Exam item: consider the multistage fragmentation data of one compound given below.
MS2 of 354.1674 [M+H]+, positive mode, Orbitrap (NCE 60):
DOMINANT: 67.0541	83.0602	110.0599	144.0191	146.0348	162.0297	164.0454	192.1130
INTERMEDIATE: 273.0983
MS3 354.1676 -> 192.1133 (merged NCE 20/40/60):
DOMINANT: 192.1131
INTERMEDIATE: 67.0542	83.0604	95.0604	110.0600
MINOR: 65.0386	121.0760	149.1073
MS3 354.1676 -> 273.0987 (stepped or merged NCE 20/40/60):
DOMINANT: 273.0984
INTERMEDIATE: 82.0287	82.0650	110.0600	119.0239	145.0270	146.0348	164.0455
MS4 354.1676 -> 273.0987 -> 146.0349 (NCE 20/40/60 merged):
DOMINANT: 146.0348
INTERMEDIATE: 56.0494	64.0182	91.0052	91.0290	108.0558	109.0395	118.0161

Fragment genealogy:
C17H20N7O2+ -(C7H6N4O)-> C10H14N3O+
{"formula": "C17H19N7O2", "smiles": "N1(C(=O)c2ccnc3c(C(N)=O)cnn23)CCCC(n2cc(C)cn2)C1"}
